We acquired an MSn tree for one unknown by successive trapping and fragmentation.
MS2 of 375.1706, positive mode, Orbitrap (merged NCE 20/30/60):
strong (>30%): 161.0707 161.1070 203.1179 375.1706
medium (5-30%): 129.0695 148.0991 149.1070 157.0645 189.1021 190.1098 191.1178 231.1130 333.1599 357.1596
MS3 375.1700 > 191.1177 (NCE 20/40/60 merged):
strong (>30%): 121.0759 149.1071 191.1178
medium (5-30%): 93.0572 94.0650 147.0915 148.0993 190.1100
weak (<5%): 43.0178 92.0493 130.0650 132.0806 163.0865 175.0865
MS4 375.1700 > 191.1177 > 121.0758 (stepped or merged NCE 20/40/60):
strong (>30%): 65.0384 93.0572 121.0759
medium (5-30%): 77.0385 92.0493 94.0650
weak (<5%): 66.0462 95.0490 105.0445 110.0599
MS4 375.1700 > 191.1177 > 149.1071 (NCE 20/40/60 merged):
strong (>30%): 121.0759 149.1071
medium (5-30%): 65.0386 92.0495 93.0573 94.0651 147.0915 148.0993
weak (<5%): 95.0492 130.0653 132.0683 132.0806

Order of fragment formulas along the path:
C23H23N2O3+ -(C12H8O2)-> C11H15N2O+ -(C4H6O)-> C7H9N2+
C23H23N2O3+ -(C12H8O2)-> C11H15N2O+ -(C2H2O)-> C9H13N2+
- Ionized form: [M+H]+
- What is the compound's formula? C23H22N2O3
- Identify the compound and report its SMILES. CC(=O)N1CCCc2ccc(NC(=O)COc3ccc4ccccc4c3)cc21
